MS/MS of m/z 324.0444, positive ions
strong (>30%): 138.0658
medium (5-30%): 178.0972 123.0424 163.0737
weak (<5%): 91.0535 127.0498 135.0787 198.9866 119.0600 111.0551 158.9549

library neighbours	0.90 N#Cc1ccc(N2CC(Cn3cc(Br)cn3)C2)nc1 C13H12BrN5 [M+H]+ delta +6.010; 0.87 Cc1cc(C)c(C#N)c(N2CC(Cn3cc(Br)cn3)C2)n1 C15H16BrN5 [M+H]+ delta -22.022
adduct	[M+H]+
formula	C12H14BrN5O
smiles	c1nn(CC2CN(c3ncc(OC)cn3)C2)cc1Br
instrument	Orbitrap ID-X
collision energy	NCE 60
